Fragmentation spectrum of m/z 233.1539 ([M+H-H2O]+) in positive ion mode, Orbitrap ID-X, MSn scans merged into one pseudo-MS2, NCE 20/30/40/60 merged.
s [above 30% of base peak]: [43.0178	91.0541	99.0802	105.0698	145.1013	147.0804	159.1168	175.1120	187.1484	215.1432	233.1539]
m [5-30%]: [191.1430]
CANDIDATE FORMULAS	C15H22O3 (+1.2 ppm), C8H22N6OS (-1.6 ppm), C13H24F2S (+2.0 ppm), C12H23FO4 (-3.4 ppm), C10H23ClN4O (+4.6 ppm)
FORMULA	C15H22O3
FRAGMENTS	215.1432 C15H19O+; 187.1484 C14H19+; 175.1120 C12H15O+; 159.1168 C12H15+; 145.1013 C11H13+; 99.0802 C6H11O+; 91.0541 C7H7+; 43.0178 C2H3O+
CLASS	Prenol lipids / Sesquiterpenoids
NP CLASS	Terpenoids > Sesquiterpenoids > Guaiane sesquiterpenoids
SMILES	CC1=CC(=O)C(=C(C)C)CC2C(C)(O)CCC12O
NAME	Aerugidiol
MAIN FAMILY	Zingiberaceae
